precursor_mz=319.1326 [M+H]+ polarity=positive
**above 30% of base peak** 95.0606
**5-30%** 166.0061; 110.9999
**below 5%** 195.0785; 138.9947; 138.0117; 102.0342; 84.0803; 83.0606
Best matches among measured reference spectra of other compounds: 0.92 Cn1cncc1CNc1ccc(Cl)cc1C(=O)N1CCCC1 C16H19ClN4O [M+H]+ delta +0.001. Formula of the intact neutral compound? C16H19ClN4O. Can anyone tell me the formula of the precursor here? C16H20ClN4O+. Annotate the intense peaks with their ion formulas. 166.0061 C8H5ClNO+, 110.9999 C6H4Cl+, 95.0606 C5H7N2+. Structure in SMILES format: O=C(c1cc(Cl)ccc1NCc1nccn1C)N1CCCC1. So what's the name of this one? 4-chloro-N-[(1-methyl-1H-imidazol-2-yl)methyl]-2-(pyrrolidine-1-carbonyl)aniline. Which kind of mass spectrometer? Bruker timsTOF Pro 2. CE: 60 eV. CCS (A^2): 175.5.
